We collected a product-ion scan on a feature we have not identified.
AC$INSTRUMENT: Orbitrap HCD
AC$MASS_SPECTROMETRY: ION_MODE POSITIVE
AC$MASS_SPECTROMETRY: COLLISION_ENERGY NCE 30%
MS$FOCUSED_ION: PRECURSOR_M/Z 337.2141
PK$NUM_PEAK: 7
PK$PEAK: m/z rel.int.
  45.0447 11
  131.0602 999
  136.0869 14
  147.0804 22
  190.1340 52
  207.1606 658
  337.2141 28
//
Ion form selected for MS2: [M+H]+. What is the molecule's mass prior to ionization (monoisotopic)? 336.2062. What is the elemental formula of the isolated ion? C19H25N6+. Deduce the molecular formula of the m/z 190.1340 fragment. C11H16N3+. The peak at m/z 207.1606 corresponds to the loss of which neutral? C8H6N2. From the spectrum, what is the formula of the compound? C19H24N6. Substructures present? secondary amine; aniline nitrogen; benzene ring; piperidine; imidazole; pyrimidine. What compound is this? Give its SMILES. CCc1cc(N2CCC(NCc3ccc4nc[nH]c4c3)CC2)ncn1.
